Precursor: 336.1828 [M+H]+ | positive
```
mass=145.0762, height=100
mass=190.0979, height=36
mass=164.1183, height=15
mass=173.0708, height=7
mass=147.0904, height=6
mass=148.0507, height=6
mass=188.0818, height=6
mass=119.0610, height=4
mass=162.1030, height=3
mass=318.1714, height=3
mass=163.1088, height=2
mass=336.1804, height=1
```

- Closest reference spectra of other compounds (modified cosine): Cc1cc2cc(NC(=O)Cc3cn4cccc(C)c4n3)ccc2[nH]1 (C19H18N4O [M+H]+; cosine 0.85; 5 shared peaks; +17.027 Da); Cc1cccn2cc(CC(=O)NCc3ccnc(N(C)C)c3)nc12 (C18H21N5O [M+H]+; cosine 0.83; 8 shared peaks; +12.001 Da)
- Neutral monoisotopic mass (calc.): 335.1746
- Formulas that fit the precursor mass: C19H21N5O (+2.7 ppm), C14H27FN3O3P (-5.6 ppm), C13H26ClN5O3 (+9.3 ppm); 26 CHNOPSFCl formulas within 10 ppm
- Give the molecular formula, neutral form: C19H21N5O
- Annotated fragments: 190.0979 C10H12N3O+, 173.0708 C10H9N2O+, 164.1183 C9H14N3+, 147.0904 C9H11N2+, 145.0762 C9H9N2+
- Functional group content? amide; pyridine; pyrrolidine; imidazole
- SMILES: Cc1cccn2cc(CC(=O)Nc3ccc(N4CCCC4)nc3)nc12
- Instrument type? Bruker timsTOF Pro 2
- Energy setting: 40 eV
- CCS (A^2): 188.9
